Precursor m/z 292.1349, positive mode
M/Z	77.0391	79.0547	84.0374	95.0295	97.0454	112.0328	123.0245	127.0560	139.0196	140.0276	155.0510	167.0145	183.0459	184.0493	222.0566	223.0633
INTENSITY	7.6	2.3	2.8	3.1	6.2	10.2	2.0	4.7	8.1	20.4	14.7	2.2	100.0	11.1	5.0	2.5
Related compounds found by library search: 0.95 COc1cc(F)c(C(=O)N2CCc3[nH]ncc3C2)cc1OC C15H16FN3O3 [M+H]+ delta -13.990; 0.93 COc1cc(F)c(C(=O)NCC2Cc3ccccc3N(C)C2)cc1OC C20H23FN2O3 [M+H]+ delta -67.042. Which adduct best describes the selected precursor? [M+H]+. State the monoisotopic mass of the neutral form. 291.1271. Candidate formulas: C16H18FNO3 (+1.9 ppm), C10H19FN5O2P (+5.4 ppm), C10H20F3NO5 (-6.0 ppm); 22 CHNOPSFCl formulas within 10 ppm. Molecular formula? C16H18FNO3. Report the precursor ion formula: C16H19FNO3+. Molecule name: N-(cyclopropylmethyl)-2-fluoro-4,5-dimethoxy-N-(prop-2-yn-1-yl)benzamide. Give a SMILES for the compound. C#CCN(CC1CC1)C(=O)c1cc(OC)c(OC)cc1F. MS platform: Bruker timsTOF Pro 2. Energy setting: 40 eV. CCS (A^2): 165.5.
